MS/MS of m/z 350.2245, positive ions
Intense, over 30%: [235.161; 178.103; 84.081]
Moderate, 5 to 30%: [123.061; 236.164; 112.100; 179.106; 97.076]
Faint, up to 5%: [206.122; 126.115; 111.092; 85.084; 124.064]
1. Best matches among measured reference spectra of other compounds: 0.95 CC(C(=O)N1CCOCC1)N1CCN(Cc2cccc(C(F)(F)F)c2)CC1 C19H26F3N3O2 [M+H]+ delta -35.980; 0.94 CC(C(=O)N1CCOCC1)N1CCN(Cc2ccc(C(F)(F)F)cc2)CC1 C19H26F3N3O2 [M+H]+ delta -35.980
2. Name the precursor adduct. [M+H]+
3. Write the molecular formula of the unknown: C19H28FN3O2
4. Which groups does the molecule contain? amide, tertiary amine, benzene ring, piperazine, morpholine, aryl fluoride
5. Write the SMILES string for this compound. CC(C(=O)N1CCOCC1)N1CCN(CCc2ccccc2F)CC1
6. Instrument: Bruker timsTOF Pro 2
7. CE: 40 eV
8. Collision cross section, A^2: 182.0
